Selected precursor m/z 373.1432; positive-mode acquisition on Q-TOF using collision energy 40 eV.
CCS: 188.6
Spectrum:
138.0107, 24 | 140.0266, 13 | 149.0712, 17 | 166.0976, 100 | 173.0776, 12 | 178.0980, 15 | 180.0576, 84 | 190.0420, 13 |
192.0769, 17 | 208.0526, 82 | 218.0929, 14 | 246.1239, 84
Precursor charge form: [M+H]+. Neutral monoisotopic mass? 372.1353. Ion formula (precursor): C19H22ClN4O2+. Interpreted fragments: 246.1239 C13H16N3O2+; 208.0526 C11H11ClNO+; 192.0769 C9H10N3O2+; 180.0576 C10H11ClN+; 178.0980 C9H12N3O+; 166.0976 C8H12N3O+; 149.0712 C8H9N2O+; 138.0107 C7H5ClN+. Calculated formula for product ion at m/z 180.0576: C10H11ClN+. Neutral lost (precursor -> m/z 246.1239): C6H6ClN. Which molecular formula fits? C19H21ClN4O2. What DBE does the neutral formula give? 11. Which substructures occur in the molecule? amide; aniline nitrogen; benzene ring; pyridine; pyrrolidine; aryl chloride. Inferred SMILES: C1CN(c2ccccc2Cl)CC1C(=O)Nc1cc(C(=O)N(C)C)ccn1.
